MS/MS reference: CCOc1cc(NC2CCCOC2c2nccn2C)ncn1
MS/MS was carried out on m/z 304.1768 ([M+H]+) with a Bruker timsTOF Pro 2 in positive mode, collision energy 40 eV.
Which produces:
137.0714	100	C7H9N2O+
165.1028	85	C9H13N2O+
96.0687	22	C5H8N2+
95.0611	14	C5H7N2+
123.0557	9	C6H7N2O+
97.0762	7	C5H9N2+
83.0612	7	C4H7N2+
135.0922	5	C8H11N2+
112.0512	4	C4H6N3O+
147.0921	4	C9H11N2+
109.0768	3	C6H9N2+
232.1089	3
137.1082	3	C8H13N2+
109.0403	3	C5H5N2O+
194.0932	3	C9H12N3O2+
180.0773	2	C8H10N3O2+
